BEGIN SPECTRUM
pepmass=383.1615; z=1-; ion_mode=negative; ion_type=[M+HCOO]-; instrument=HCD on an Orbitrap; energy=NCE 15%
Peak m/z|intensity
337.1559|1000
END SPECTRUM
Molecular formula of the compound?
C20H22N2O3
Give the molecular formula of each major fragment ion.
337.1559 C20H21N2O3-
Connectivity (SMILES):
C1CC2(C(=O)O)CCC1(C(=O)NCCc1cnc3ccccc3c1)C2
